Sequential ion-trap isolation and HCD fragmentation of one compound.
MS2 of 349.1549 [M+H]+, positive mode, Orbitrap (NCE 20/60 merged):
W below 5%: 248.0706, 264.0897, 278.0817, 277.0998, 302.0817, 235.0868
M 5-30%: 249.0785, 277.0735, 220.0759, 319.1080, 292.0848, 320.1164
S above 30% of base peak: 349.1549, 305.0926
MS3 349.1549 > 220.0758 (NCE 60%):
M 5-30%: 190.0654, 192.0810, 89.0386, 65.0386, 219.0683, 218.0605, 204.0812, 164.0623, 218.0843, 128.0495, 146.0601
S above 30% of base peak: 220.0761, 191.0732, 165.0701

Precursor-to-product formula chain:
C21H21N2O3+ -(C6H11NO2)-> C15H10NO+
Formula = C21H20N2O3
Name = EMI56
Smiles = CCN(CC)c1cc2oc(=O)c(-c3nc4ccccc4o3)cc2cc1C
